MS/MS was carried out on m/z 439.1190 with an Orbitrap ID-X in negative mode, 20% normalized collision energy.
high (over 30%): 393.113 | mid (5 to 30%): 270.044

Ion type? [M+HCOO]-. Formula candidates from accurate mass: C18H20ClFN4O3 (0.0 ppm), C14H24ClF4N2O2P (+2.0 ppm), C18H22N2O6S (+2.4 ppm), C13H29Cl2FN4S2 (+3.4 ppm); 86 CHNOPSFCl formulas within 5 ppm. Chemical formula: C18H20ClFN4O3. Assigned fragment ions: 393.113 C18H19ClFN4O3-. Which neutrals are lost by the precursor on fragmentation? CH2O2 (formic acid from the adduct) to 393.113. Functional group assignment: lactam, urea, benzene ring, aryl fluoride, aryl chloride. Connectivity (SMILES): O=C(NC1CC(=O)N(C2CC2)C1)NC1CCN(c2ccc(F)c(Cl)c2)C1=O.
